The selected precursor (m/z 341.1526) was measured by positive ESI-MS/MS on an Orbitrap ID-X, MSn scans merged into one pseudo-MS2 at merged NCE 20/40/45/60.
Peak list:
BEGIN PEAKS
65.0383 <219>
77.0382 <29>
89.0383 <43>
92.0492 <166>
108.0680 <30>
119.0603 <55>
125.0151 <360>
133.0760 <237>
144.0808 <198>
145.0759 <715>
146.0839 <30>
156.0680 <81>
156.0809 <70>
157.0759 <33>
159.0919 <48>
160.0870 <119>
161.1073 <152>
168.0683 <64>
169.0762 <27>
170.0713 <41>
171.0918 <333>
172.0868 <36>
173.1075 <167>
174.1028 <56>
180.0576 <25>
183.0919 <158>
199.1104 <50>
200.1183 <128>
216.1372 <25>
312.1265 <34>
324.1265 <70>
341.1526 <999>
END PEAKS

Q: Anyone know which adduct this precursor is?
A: [M+H]+
Q: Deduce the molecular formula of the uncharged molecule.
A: C19H21ClN4
Q: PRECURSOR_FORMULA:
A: C19H22ClN4+
Q: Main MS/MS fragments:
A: 173.1075 C11H13N2+; 171.0918 C11H11N2+; 145.0759 C9H9N2+; 144.0808 C10H10N+; 133.0760 C8H9N2+; 125.0151 C7H6Cl+; 92.0492 C6H6N+; 65.0383 C5H5+
Q: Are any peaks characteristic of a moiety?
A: 125.0151 = chlorobenzyl
Q: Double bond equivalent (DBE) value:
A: 11
Q: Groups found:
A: secondary amine; aniline nitrogen; benzene ring; piperidine; aryl chloride
Q: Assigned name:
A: Liproxstatin-1
Q: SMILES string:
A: Clc1cccc(CN=C2Nc3ccccc3NC23CCNCC3)c1
